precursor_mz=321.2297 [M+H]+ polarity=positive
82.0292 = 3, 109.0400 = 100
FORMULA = C17H28N4O2
FRAGMENTS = 109.0400 C5H5N2O+, 82.0292 C4H4NO+
RDBE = 6
GROUPS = amide, tertiary amine, piperazine, pyrazole
SMILES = Cc1nn(C(C)(C)C)cc1C(=O)N1CCN(C)C2(CCOC2)C1
NAME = 9-(1-tert-butyl-3-methyl-1H-pyrazole-4-carbonyl)-6-methyl-2-oxa-6,9-diazaspiro[4.5]decane
INSTRUMENT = Bruker timsTOF Pro 2
COLLISION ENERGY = 60 eV
